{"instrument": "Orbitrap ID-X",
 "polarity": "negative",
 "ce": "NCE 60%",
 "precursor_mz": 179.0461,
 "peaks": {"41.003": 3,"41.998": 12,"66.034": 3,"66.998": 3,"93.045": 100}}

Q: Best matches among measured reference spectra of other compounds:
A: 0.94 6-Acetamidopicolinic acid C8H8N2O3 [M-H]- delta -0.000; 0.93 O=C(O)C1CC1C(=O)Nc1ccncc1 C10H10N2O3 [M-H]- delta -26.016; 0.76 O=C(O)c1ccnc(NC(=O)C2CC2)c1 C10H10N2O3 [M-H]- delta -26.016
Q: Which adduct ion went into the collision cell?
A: [M-H]-
Q: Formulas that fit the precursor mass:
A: C6H10F2N2S (+0.6 ppm), C8H8N2O3 (-0.6 ppm)
Q: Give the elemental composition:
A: C8H8N2O3
Q: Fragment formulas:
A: 93.045 C5H5N2-, 41.998 CNO-
Q: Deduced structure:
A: CC(=O)Nc1ccc(C(=O)O)nc1
